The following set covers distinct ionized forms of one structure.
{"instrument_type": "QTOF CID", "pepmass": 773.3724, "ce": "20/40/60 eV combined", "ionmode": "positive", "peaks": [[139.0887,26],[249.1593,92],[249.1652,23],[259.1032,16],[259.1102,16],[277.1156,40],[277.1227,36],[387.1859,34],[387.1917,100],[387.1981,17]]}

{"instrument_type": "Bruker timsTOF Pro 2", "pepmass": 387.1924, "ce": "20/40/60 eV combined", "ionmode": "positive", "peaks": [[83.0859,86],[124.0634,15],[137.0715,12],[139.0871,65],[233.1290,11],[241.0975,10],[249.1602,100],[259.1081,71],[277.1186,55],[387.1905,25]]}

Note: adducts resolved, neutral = 386.1826 from 773.3724 as [2M+H]+, 386.1851 from 387.1924 as [M+H]+.
formula	C21H26N2O5
fragments	from the [M+H]+ precursor, 277.1186 C14H17N2O4+, 259.1081 C14H15N2O3+, 249.1602 C14H21N2O2+, 139.0871 C7H11N2O+, 83.0859 C6H11+
smiles	COc1ccc(NC(=O)C2(C(=O)O)CC=CC2)cc1NC(=O)C1CCCCC1
